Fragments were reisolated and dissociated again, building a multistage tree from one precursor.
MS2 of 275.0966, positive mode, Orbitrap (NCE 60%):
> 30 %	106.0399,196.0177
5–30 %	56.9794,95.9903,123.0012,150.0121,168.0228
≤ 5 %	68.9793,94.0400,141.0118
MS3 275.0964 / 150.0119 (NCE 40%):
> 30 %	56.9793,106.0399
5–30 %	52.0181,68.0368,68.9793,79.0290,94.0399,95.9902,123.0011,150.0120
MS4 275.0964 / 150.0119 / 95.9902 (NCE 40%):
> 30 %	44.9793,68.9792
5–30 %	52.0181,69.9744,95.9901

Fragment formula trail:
C13H15N4OS+, minus C7H11NO gives C6H4N3S+, minus C2H2N2 gives C4H2NS+
Adduct	[M+H]+
Formula	C13H14N4OS
Smiles	C=CCN(C(=O)c1csc(-c2cnc[nH]2)n1)C1CC1
